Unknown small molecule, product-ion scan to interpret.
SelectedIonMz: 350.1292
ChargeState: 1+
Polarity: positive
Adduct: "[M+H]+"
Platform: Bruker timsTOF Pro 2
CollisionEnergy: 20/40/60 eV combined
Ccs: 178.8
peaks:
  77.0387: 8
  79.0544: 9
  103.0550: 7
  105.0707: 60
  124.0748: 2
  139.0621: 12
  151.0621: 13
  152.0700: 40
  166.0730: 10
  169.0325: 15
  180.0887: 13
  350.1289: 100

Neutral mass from [M+H]+: 350.1292 - 1.0073 = 349.1219 Da.
formula_candidates=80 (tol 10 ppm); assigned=C15H19N5O3S; error=+3.0 ppm; rdbe=9
Candidate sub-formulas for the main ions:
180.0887 C7H10N5O+, loss of C8H10O2S
169.0325 C8H9O2S+, loss of C7H11N5O
166.0730 C6H8N5O+, loss of C9H12O2S
151.0621 C6H7N4O+, loss of C9H13NO2S
139.0621 C5H7N4O+, loss of C10H13NO2S
105.0707 C8H9+, loss of C7H11N5O3S
77.0387 C6H5+, loss of C9H15N5O3S; phenyl
Structural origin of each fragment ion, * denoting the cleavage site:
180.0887 *N(C)Cc1nnc2n1CCNC2=O
169.0325 *S(=O)(=O)c1ccc(C)cc1C
166.0730 *N(*)Cc1nnc2n1CCNC2=O
151.0621 *Cc1nnc2n1CCNC2=O
Solution: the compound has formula C15H19N5O3S and SMILES Cc1ccc(S(=O)(=O)N(C)Cc2nnc3n2CCNC3=O)c(C)c1.
